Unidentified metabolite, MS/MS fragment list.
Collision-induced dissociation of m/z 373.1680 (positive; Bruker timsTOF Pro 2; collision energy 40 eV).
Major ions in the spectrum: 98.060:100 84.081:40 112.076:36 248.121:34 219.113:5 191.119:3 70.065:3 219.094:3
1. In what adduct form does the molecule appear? [M+H]+
2. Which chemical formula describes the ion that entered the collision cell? C19H22FN4O3+
3. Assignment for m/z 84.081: C5H10N+
4. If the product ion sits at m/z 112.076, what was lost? C13H12FN3O2
5. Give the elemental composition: C19H21FN4O3
6. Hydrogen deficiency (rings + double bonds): 11
7. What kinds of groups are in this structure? amide; lactam; benzene ring; piperidine; aryl fluoride
8. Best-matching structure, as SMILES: O=C1CCCC(C(=O)N2CCCC(c3nc(-c4ccc(F)cc4)no3)C2)N1
